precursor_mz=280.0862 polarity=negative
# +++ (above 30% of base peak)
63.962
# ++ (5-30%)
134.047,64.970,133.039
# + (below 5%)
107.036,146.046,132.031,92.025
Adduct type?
[M-H]-
Computed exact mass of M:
281.0946
Assigned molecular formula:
C11H15N5O2S
Identify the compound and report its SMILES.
O=S1(=O)CCC(CNc2ncnc3[nH]ncc23)CC1
MS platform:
Orbitrap ID-X
CE:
60% (normalized)
